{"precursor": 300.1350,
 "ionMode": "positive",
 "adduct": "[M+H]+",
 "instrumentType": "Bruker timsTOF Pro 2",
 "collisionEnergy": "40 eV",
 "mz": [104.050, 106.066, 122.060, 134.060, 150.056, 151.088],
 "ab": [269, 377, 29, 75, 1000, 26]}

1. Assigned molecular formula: C16H17N3O3
2. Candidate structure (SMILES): c1c(CC)ccnc1C(=O)NC(Cc1ccncc1)C(=O)O
